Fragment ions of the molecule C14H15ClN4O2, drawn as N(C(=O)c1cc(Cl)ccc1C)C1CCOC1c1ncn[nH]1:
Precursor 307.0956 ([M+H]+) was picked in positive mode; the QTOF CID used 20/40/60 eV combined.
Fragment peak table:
strong (> 30 %) at m/z 125.016 [C7H6Cl+], 153.011 [C8H6ClO+].
medium (5–30 %) at m/z 89.039 [C7H5+], 99.000, 289.086 [C14H14ClN4O+], 307.097 [C14H16ClN4O2+].
weak (≤ 5 %) at m/z 138.067 [C6H8N3O+].
